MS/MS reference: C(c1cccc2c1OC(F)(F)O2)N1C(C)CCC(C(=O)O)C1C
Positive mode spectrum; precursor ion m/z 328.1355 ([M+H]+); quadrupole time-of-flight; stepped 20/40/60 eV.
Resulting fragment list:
strong (>30%): 328.1363 [C16H20F2NO4+] 171.0258 [C8H5F2O2+] 105.0339 [C7H5O+]
medium (5-30%): 77.0390 [C6H5+]
weak (<5%): 156.1022 [C8H14NO2+]
